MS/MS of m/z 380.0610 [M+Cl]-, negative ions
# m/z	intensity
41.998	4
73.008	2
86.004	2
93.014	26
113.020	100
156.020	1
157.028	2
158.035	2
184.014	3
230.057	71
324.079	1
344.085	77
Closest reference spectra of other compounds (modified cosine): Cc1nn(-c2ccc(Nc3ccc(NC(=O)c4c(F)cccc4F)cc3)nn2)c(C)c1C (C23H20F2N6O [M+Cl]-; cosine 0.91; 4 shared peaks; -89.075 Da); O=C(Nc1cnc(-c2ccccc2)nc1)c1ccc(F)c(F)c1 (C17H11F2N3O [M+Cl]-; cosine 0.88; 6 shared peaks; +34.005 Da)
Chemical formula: C17H13F2N3O3
Main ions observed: 344.085 C17H12F2N3O3-, 230.057 C11H8N3O3-, 113.020 C6H3F2-
Resolved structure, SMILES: CCOC(=O)c1cnn2ccc(NC(=O)c3c(F)cccc3F)cc12
Instrument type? Orbitrap ID-X, MSn scans merged into one pseudo-MS2
Collision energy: NCE 15/20/40/60 merged
